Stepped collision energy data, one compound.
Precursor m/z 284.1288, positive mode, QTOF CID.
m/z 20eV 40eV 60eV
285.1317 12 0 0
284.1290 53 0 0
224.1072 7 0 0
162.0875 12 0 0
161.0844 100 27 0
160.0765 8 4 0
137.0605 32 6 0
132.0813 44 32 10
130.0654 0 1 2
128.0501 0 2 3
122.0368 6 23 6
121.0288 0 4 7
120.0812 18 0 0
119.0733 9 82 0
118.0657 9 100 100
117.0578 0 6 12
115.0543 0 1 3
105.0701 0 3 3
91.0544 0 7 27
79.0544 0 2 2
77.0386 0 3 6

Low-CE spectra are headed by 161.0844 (C10H11NO+); high-CE spectra are headed by 118.0657 (C8H8N+).
adduct	[M+H]+
formula	C17H17NO3
smiles	COc1ccccc1OCC(=O)N1CCc2ccccc21
